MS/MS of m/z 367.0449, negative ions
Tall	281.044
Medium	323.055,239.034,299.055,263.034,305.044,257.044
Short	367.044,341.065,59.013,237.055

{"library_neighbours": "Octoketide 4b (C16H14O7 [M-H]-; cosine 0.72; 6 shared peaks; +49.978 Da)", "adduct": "[M-H]-", "neutral_mass": "368.0532", "formula": "C19H12O8", "fragments": "323.055 C18H11O6-, 305.044 C18H9O5-, 299.055 C16H11O6-, 281.044 C16H9O5-, 263.034 C16H7O4-, 257.044 C14H9O5-, 239.034 C14H7O4-", "class": "Benzenoids > Anthracenes > Anthracenecarboxylic acids and derivatives", "groups": "carboxylic acid; ester; ketone; benzene ring", "smiles": "CC(=O)Oc1cccc2c1C(=O)c1c(OC(C)=O)cc(C(=O)O)cc1C2=O", "name": "Diacerein", "instrument": "Orbitrap ID-X", "collision_energy": "20% (normalized)"}
